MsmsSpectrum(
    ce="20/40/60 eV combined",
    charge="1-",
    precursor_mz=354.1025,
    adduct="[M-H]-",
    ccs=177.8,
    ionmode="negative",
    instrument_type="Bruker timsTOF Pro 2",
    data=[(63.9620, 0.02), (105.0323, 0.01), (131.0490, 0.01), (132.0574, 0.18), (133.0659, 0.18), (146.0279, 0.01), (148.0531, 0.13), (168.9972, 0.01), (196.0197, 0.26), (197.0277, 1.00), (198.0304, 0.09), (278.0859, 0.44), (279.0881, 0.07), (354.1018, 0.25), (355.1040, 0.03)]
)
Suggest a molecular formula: C16H21NO6S. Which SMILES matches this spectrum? COCC1(C(=O)O)CCCN1S(=O)(=O)c1ccc2c(c1)CCCO2.
